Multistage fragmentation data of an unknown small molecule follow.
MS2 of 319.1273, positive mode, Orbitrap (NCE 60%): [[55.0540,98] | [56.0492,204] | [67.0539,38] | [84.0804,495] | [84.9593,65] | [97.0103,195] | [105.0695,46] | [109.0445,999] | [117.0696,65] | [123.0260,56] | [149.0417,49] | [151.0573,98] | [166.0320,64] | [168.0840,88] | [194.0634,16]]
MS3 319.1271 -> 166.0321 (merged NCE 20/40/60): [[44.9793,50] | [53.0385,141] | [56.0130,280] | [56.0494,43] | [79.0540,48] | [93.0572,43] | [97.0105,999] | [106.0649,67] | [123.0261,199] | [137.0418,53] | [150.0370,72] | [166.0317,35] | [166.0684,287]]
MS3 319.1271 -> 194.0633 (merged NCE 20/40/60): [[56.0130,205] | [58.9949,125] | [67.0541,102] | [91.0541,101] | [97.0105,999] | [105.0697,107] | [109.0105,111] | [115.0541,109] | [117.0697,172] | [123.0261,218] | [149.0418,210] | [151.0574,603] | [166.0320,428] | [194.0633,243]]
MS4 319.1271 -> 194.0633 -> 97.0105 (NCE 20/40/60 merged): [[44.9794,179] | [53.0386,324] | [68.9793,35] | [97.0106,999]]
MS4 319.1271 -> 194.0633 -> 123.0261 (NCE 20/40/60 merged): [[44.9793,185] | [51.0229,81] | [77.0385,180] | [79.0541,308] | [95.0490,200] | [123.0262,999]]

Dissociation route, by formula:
C17H20FN2OS+ -(C9H12FN)-> C8H8NOS+
C17H20FN2OS+ -(C7H8FN)-> C10H12NOS+ -(C5H7NO)-> C5H5S+
C17H20FN2OS+ -(C7H8FN)-> C10H12NOS+ -(C3H5NO)-> C7H7S+
Q: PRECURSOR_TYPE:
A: [M+H]+
Q: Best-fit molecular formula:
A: C17H19FN2OS
Q: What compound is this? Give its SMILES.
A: O=C(NCc1ccc(F)cc1)N1CCC(c2cccs2)CC1
